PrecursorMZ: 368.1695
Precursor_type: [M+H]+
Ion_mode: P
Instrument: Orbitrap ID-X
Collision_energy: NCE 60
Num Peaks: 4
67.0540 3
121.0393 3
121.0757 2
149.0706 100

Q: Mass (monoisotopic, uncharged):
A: 367.1620
Q: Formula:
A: C17H20F3N5O
Q: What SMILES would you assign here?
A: O=C(c1cnn2c1CCCC2)N1CCC(n2ccc(C(F)(F)F)n2)CC1
